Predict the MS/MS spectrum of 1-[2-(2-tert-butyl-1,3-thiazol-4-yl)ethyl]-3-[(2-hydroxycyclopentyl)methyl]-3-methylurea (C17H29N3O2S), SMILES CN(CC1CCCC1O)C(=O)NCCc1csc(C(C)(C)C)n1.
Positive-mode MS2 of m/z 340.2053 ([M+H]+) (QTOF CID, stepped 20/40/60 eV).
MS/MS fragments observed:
**Major (over 30%)** 211.091 [C10H15N2OS+]
**Moderate (5 to 30%)** 130.124 [C7H16NO+]; 168.085 [C9H14NS+]; 340.206 [C17H30N3O2S+]; 112.022 [C5H6NS+]; 153.062 [C8H11NS+]; 213.088
**Minor (up to 5%)** 85.011; 138.038 [C7H8NS+]; 81.070 [C6H9+]; 196.067 [C9H12N2OS+]; 152.054 [C8H10NS+]
Collision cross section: 183.2
